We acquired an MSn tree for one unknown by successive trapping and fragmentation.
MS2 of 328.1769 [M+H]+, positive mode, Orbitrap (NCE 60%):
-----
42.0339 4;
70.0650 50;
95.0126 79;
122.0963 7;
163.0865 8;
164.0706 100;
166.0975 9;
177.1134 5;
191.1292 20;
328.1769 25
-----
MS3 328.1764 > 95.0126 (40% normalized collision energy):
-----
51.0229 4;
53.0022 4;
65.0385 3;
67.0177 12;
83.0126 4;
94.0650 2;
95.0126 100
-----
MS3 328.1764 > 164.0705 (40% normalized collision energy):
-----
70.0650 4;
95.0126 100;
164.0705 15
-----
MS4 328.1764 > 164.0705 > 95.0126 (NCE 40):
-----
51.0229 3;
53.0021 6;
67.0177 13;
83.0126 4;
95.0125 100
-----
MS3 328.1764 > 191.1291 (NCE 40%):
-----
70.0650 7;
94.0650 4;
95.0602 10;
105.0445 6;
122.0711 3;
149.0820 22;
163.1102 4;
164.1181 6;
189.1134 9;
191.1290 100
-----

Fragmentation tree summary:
C17H22N5O2+ -(C12H19N5)-> C5H3O2+
C17H22N5O2+ -(C8H12N4)-> C9H10NO2+ -(C4H7N)-> C5H3O2+
C17H22N5O2+ -(C7H7NO2)-> C10H15N4+
Q: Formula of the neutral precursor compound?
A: C17H21N5O2
Q: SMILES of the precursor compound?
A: O=C(c1ccco1)N1CCN(c2cnnc(N3CCCC3)c2)CC1
